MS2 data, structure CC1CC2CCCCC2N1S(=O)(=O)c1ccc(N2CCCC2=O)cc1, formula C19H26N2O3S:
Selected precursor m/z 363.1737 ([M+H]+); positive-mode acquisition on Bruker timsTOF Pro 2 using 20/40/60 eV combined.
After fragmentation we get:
81.0702 30
123.1177 16
160.0766 100
176.0713 37
224.0381 74
241.0643 17
267.0803 51
363.1740 48
CCS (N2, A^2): 185.6
